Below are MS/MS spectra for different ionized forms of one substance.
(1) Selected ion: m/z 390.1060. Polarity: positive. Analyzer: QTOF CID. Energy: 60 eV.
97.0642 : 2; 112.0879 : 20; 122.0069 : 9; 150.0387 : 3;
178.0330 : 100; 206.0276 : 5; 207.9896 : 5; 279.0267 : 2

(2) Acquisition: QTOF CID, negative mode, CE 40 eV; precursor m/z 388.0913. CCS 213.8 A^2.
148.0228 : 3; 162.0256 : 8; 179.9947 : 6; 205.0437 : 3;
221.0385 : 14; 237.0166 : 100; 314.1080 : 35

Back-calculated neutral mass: 389.0987 from 390.1060 as [M+H]+; 389.0986 from 388.0913 as [M-H]-.
- what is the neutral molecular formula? C17H19N5O2S2
- Give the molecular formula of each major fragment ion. from the [M-H]- precursor, 237.0166 C10H9N2OS2-; 205.0437 C10H9N2OS-; 162.0256 C8H6N2S-
- Elucidated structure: Cc1cc(NC(=O)CSc2nc3sc4c(c3c(=O)n2C)CCC4)n(C)n1
